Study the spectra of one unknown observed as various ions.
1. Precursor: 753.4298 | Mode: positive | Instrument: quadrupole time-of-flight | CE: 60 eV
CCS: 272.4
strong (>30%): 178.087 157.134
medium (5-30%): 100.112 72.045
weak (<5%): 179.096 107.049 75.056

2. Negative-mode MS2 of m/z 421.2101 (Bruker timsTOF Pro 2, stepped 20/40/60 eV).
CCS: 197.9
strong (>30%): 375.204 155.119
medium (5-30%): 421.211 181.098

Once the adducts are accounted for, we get 376.2113 from 753.4298 as [2M+H]+, 376.2119 from 421.2101 as [M+HCOO]-.
- So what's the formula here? C19H28N4O4
- Interpreted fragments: from the [2M+H]+ precursor, 178.087 C10H12NO2+; 157.134 C8H17N2O+; 100.112 C6H14N+; 72.045 C3H6NO+
- Structural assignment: C(NC(=O)NCC(=O)NC1CCCCC1)c1ccc(OCC(=O)NC)cc1
- Compound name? 2-{4-[({[(cyclohexylcarbamoyl)methyl]carbamoyl}amino)methyl]phenoxy}-N-methylacetamide
